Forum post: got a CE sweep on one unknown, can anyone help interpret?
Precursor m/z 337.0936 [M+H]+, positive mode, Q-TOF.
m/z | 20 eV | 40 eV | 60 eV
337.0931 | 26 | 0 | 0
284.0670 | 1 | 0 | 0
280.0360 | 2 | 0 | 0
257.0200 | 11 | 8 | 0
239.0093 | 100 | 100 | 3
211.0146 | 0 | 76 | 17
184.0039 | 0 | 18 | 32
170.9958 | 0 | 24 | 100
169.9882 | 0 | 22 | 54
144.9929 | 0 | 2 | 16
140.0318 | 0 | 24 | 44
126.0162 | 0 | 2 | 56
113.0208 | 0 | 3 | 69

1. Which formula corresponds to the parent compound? C15H14F2N4OS
2. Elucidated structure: CCN(CCC#N)C(=O)c1csc(Nc2cc(F)cc(F)c2)n1
